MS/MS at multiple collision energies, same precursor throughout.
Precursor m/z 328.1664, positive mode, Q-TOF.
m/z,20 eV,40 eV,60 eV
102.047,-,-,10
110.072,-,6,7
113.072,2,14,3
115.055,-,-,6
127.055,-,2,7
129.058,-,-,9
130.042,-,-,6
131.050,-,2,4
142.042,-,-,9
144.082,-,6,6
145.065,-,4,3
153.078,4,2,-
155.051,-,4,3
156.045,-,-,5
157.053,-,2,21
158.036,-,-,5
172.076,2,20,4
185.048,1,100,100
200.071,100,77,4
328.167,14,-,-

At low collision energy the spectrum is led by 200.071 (C12H10NO2+); at high energy, 185.048 (C11H7NO2+) takes over.
1. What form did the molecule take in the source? [M+H]+
2. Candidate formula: C18H21N3O3
3. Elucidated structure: COc1ccccc1-c1c[nH]cc1C(=O)N1CCN(C(C)=O)CC1
